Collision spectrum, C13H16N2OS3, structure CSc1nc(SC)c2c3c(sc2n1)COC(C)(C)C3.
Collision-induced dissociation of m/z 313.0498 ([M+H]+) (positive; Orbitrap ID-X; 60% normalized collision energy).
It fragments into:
ABUNDANT [> 30 %]: 207.0044 [C9H7N2S2+] 255.0075 [C10H11N2S3+] 191.9809 [C8H4N2S2+] 222.0279 [C10H10N2S2+]
LESS ABUNDANT [5–30 %]: 149.0293 221.0201 [C10H9N2S2+] 239.9843 [C9H8N2S3+] 175.0324 224.9610 [C8H5N2S3+] 182.0093 179.9937 210.0279 [C9H10N2S2+] 148.0214 188.0403 [C10H8N2S+] 177.0480 225.0149 [C9H9N2OS2+] 205.9966 [C9H6N2S2+]
LOW ABUNDANCE [≤ 5 %]: 174.0246 238.9763 [C9H7N2S3+] 150.0370
